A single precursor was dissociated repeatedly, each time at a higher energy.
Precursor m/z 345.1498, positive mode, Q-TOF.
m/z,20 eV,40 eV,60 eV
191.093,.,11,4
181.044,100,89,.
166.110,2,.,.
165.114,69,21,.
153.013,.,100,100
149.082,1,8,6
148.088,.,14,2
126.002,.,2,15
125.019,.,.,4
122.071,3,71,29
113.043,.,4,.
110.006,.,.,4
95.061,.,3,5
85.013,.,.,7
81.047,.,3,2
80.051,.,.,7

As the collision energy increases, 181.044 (C8H9N2OS+) gives way to 153.013 (C6H5N2OS+) as the dominant ion.
In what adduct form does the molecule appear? [M+H]+
MS2 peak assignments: 191.093 C9H11N4O+; 181.044 C8H9N2OS+; 165.114 C8H13N4+; 153.013 C6H5N2OS+; 148.088 C8H10N3+; 122.071 C6H8N3+
Molecular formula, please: C16H20N6OS
What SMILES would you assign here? O=C(Nc1nc(C2CCC2)cs1)N1CCN(c2ncccn2)CC1
